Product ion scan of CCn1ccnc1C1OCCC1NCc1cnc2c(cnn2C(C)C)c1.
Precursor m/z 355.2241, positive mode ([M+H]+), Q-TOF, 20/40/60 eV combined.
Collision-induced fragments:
mz:132.056 int:1.000 = C7H6N3+, mz:174.103 int:0.759 = C10H12N3+, mz:355.225 int:0.323 = C19H27N6O+, mz:105.045 int:0.070 = C6H5N2+, mz:78.034 int:0.027 = C5H4N+, mz:270.171 int:0.025
